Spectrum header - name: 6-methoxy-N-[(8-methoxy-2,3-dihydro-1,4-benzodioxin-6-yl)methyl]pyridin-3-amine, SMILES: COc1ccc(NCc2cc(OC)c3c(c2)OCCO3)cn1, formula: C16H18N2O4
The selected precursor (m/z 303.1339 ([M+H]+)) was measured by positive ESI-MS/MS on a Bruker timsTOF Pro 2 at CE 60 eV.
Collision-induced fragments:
77.0400 85
79.0555 22
91.0553 28
92.0267 43
107.0500 11
108.0577 12
109.0407 32
110.0373 17
120.0215 63
136.0527 19
138.0320 26
151.0766 17
153.0556 76
165.0556 11
179.0715 100
